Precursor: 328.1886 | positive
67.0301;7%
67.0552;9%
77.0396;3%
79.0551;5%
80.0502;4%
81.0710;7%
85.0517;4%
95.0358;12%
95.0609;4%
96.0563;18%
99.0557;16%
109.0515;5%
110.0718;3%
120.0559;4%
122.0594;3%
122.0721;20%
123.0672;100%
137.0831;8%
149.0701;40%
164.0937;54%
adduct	[M+H]+
formula	C16H21N7O
fragments	164.0937 C7H10N5+; 149.0701 C8H9N2O+; 122.0721 C6H8N3+; 99.0557 C4H7N2O+; 81.0710 C6H9+; 79.0551 C6H7+; 67.0552 C5H7+; 67.0301 C3H3N2+
groups	pyrimidine
smiles	CCc1cc(NC2CCC(Cc3nnc(C)o3)C2)n2ncnc2n1
instrument	Bruker timsTOF Pro 2
collision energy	60 eV
ccs	179.4
